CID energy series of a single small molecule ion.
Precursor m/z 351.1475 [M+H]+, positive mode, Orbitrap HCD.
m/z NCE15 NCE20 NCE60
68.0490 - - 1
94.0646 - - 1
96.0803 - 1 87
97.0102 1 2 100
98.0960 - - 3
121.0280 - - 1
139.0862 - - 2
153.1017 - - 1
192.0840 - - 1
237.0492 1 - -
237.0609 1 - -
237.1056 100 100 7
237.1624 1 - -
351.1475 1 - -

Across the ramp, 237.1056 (C12H17N2OS+) is the base peak at the low end and 97.0102 (C5H5S+) at the high end.
Question: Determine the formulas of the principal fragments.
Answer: 237.1056 C12H17N2OS+; 97.0102 C5H5S+; 96.0803 C6H10N+
Question: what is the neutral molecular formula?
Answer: C16H22N4O3S
Question: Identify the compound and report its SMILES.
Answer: C1(c2nc(COC)no2)CCCCN1CC(=O)NCc1cccs1
